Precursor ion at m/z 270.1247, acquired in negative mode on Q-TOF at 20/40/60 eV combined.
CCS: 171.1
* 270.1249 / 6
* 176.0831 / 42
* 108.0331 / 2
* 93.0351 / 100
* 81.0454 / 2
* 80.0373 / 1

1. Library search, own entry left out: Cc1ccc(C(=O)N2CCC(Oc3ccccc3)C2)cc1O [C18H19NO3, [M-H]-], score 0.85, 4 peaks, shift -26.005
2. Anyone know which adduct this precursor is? [M-H]-
3. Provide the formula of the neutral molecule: C15H17N3O2
4. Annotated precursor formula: C15H16N3O2-
5. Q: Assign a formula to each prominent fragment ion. 176.0831 C9H10N3O-; 93.0351 C6H5O-
6. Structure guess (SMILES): O(c1ccccc1)C1CCN(C(=O)c2c[nH]c(C)n2)C1
7. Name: 2-methyl-4-[(3S)-3-phenoxypyrrolidine-1-carbonyl]-1H-imidazole
